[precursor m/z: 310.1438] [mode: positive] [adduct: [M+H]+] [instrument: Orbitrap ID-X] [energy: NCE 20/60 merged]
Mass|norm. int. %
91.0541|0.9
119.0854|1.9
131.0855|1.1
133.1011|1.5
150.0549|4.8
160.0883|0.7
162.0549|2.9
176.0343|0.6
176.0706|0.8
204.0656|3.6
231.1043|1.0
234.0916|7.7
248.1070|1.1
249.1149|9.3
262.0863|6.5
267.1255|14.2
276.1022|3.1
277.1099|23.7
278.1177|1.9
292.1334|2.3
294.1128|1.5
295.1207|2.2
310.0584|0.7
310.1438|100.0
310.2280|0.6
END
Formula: C19H19NO3
Smiles: COc1ccc2c(=O)c(-c3c(C)cc(C)cc3C)c(O)[nH]c2c1
